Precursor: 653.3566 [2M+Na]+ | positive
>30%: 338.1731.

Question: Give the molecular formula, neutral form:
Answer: C19H25NO3
Question: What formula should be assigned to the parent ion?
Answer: C38H50N2NaO6+
Question: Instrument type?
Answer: Bruker timsTOF Pro 2
Question: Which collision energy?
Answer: 20 eV
Question: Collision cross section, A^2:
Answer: 247.5
